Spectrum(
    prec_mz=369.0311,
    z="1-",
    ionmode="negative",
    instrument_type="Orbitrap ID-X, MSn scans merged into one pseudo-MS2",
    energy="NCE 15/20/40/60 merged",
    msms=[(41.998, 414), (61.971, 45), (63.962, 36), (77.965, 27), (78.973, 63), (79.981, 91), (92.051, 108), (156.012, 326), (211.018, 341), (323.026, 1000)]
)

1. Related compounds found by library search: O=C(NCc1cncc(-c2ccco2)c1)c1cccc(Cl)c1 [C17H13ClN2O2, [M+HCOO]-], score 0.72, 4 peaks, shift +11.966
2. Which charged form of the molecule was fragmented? [M+HCOO]-
3. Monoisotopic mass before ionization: 324.0335
4. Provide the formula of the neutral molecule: C14H13ClN2O3S
5. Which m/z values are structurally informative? 41.998 = cyanate
6. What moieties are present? amide, sulfonamide, benzene ring, aryl chloride
7. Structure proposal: NS(=O)(=O)c1ccc(CNC(=O)c2ccccc2Cl)cc1
